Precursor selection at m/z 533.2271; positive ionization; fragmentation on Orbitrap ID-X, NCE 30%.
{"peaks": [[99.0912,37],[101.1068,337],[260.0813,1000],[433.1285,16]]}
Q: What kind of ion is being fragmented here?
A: [M+H]+
Q: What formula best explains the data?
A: C29H27F3N6O
Q: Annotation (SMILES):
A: Cc1ccc(C(=O)Nc2ccc(CN3CCN(C)CC3)c(C(F)(F)F)c2)cc1C#Cc1cnc2[nH]ncc2c1
